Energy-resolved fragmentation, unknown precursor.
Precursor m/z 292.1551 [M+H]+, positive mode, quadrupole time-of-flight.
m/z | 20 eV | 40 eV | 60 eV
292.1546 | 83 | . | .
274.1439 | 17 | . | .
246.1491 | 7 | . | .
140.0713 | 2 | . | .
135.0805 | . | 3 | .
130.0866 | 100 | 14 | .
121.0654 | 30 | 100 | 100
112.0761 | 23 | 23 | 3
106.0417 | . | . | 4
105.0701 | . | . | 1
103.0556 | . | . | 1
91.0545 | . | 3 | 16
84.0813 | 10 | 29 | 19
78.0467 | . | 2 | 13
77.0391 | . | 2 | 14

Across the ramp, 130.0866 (C6H12NO2+) is the base peak at the low end and 121.0654 (C8H9O+) at the high end.
{"fragments": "274.1439 C16H20NO3+, 130.0866 C6H12NO2+, 121.0654 C8H9O+, 112.0761 C6H10NO+, 91.0545 C7H7+, 84.0813 C5H10N+, 78.0467 C6H6+, 77.0391 C6H5+", "formula": "C16H21NO4", "name": "1-[3-(4-methoxyphenyl)propanoyl]piperidine-3-carboxylic acid", "smiles": "COc1ccc(CCC(=O)N2CCCC(C(=O)O)C2)cc1"}
